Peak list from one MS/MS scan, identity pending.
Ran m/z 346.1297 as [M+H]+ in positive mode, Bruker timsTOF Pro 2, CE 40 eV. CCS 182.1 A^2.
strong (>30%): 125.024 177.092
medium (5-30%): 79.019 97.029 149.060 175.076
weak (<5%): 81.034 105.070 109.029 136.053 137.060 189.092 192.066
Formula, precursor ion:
C18H20NO6+
Formula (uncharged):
C18H19NO6
Detected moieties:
carboxylic acid; amide; benzene ring; furan
Annotated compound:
5-{[2-(2,3-dihydro-1,4-benzodioxin-6-yl)-2-methylpropanamido]methyl}furan-2-carboxylic acid
Connectivity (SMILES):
CC(C)(C(=O)NCc1ccc(C(=O)O)o1)c1ccc2c(c1)OCCO2
